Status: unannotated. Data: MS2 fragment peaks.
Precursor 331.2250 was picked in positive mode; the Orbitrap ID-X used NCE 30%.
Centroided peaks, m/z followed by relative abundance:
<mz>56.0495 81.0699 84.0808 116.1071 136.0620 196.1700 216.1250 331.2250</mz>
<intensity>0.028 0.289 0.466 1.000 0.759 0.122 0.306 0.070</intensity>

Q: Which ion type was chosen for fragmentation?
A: [M+H]+
Q: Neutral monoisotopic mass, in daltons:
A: 330.2168
Q: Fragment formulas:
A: 216.1250 C11H14N5+, 196.1700 C12H22NO+, 136.0620 C5H6N5+, 116.1071 C6H14NO+, 84.0808 C5H10N+, 81.0699 C6H9+
Q: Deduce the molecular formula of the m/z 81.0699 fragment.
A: C6H9+
Q: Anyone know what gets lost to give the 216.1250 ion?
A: C6H13NO
Q: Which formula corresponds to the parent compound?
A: C17H26N6O
Q: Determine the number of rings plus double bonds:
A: 8
Q: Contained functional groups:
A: methoxy, tertiary amine, aniline nitrogen, piperidine
Q: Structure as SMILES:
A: COC1CCN(C2(CNc3cncc4ncnn34)CCCC2)CC1
